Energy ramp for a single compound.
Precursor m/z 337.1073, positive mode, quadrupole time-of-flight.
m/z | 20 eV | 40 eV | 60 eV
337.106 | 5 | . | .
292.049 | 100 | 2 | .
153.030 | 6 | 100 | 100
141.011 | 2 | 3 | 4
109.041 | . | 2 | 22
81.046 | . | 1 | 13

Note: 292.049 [C13H11ClN3O3+] is the top peak at low CE, replaced by 153.030 [C6H5N2O3+] once the energy is high.
1. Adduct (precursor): [M+H]+
2. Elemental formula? C15H17ClN4O3
3. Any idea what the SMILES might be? CN(C)Cc1ccc(NC(=O)c2cc(C(=O)O)nn2C)cc1Cl
4. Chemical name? 5-({3-chloro-4-[(dimethylamino)methyl]phenyl}carbamoyl)-1-methyl-1H-pyrazole-3-carboxylic acid
